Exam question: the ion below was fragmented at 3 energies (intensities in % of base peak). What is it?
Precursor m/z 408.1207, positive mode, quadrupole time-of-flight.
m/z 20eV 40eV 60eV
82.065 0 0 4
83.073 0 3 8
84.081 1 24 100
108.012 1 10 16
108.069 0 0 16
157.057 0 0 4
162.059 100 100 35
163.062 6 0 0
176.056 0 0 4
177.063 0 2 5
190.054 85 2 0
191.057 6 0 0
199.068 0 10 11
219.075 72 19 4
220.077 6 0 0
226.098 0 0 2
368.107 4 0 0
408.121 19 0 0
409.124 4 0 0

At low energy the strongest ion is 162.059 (C6H12NO2S+), but at high energy 84.081 (C5H10N+) outgrows it.
{"adduct": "[M+H]+", "fragments": "219.075 C9H10F3N2O+; 199.068 C9H9F2N2O+; 190.054 C7H12NO3S+; 162.059 C6H12NO2S+; 108.069 C6H8N2+; 108.012 C2H6NO2S+; 84.081 C5H10N+", "formula": "C16H20F3N3O4S", "smiles": "CC(=O)Nc1ccc(NC(=O)C2CCCN(S(C)(=O)=O)C2)c(C(F)(F)F)c1"}
